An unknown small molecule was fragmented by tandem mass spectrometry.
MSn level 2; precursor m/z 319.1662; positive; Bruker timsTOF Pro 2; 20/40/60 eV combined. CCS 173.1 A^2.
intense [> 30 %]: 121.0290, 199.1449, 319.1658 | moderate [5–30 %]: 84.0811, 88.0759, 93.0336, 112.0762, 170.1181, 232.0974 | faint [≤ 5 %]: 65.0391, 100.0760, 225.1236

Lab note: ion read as [M+H]+, so M = 319.1662 - 1.0073 = 318.1589 Da.
How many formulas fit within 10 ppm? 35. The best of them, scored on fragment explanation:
C10H22N8O2S +0.9 ppm, 100%
C17H22N2O4 +3.0 ppm, 100%
C11H23N6O3P +6.3 ppm, 100%
Tied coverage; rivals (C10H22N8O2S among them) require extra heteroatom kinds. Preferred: C17H22N2O4, +3.0 ppm, RDBE 8.
Assign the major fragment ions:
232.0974 C13H14NO3+, loss of morpholine (C4H9NO)
199.1449 C10H19N2O2+, loss of C7H4O2
170.1181 C9H16NO2+, loss of C8H7NO2
121.0290 C7H5O2+, loss of C10H18N2O2
112.0762 C6H10NO+, loss of C11H13NO3
93.0336 C6H5O+, loss of C11H18N2O3
88.0759 C4H10NO+, loss of C13H13NO3
84.0811 C5H10N+, loss of C12H13NO4; tetrahydropyridinium (piperidine type)
65.0391 C5H5+, loss of C12H18N2O4
Which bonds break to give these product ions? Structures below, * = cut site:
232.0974 *C(=O)C1CCCN(C(=O)c2ccccc2O)C1
199.1449 *N1CCCC(C(=O)N2CCOCC2)C1
121.0290 *C(=O)c1ccccc1O
93.0336 *c1ccccc1O
Structure: C1(C(=O)N2CCOCC2)CCCN(C(=O)c2ccccc2O)C1 (C17H22N2O4).
